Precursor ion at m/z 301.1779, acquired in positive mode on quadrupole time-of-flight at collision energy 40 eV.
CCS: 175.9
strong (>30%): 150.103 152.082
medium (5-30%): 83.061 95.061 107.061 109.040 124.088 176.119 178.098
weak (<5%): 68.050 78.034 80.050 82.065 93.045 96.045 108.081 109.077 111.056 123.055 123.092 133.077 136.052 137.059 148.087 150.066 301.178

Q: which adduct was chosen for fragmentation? [M+H]+. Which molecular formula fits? C15H20N6O. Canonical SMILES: N1(c2nc(C)cc(C)n2)CCN(c2nccc(OC)n2)CC1.
